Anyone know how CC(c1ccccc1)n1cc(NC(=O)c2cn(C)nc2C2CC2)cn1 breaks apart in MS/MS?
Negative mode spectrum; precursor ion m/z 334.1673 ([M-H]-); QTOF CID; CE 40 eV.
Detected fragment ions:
medium (5–30 %)	124.0515, 134.0334, 175.0761
large (> 30 %)	108.0197, 228.0891, 229.0954, 229.0988
Collision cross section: 196.9
